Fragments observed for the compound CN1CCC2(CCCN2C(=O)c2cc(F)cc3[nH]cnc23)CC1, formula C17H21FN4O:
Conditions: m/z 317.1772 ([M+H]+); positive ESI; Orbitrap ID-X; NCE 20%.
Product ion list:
mz;rel_int;label
95.085;4;C7H11+
180.057;11;C8H7FN3O+
192.057;6;C9H7FN3O+
274.136;20;C15H17FN3O+
317.177;100;C17H22FN4O+
